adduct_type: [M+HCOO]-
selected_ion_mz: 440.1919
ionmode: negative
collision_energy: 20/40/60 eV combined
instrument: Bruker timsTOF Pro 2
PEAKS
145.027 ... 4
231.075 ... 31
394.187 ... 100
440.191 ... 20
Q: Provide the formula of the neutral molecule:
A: C19H24F3N5O
Q: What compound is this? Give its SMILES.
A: CC(NC(=O)NCCc1nnc2n1CCCCC2)c1ccc(C(F)(F)F)cc1
